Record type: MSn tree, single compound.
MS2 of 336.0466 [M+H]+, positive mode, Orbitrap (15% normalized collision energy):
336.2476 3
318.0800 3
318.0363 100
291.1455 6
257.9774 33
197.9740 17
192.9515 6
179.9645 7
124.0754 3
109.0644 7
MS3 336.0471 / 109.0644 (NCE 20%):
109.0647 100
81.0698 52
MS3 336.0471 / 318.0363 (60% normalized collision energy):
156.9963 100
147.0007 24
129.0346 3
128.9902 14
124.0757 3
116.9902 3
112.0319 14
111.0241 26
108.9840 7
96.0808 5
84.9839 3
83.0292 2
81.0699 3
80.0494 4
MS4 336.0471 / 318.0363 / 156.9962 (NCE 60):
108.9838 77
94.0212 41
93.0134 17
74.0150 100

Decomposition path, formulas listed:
C13H16ClFNO4S+, minus C6H7ClFNO3S gives C7H9O+
C13H16ClFNO4S+, minus H2O gives C13H14ClFNO3S+
Question: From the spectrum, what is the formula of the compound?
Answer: C13H15ClFNO4S
Question: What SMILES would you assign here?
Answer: O=C(O)CCC1CCCN1S(=O)(=O)c1cc(F)ccc1Cl
